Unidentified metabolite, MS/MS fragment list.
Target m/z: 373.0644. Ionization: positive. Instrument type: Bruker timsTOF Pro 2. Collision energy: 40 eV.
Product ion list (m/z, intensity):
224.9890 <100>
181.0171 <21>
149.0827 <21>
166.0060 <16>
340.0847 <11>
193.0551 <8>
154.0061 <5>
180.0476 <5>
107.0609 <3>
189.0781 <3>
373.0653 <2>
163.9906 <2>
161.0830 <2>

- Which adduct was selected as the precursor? [M+H]+
- Major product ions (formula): 224.9890 C9H6ClN2OS+; 193.0551 C8H9N4S+; 181.0171 C8H6ClN2O+; 149.0827 C7H9N4+
- The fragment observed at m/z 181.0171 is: C8H6ClN2O+
- From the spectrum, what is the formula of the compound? C16H13ClN6OS
- Rings/DBs: 13
- Which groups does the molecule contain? thioether; benzene ring; pyrimidine; aryl chloride
- Give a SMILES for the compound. Cc1cc(C)n2nc(SCc3nc4cc(Cl)ccc4c(=O)[nH]3)nc2n1
